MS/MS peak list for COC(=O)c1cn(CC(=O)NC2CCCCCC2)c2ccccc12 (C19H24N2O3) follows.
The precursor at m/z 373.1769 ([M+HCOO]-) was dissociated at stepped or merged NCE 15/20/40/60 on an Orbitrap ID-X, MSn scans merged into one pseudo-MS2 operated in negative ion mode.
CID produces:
**dominant** 327.171 [C19H23N2O3-] / 128.050 [C9H6N-] / 44.998 [CHO2-]
**intermediate** 188.072 [C11H10NO2-] / 174.056 [C10H8NO2-] / 173.048 [C10H7NO2-] / 172.040 [C10H6NO2-]
